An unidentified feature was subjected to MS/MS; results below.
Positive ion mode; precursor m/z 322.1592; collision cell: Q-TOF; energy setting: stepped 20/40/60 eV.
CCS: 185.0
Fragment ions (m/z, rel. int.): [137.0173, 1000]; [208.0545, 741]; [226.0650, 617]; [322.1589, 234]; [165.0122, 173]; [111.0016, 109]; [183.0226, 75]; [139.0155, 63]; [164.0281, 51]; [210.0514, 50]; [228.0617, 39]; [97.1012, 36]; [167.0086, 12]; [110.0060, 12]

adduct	[M+H]+
neutral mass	321.1511
fragments	226.0650 C9H12N3O2S+; 208.0545 C9H10N3OS+; 137.0173 C6H5N2S+
formula	C16H23N3O2S
smiles	CC1CCCCC1OCCNC(=O)Cc1cn2ccsc2n1
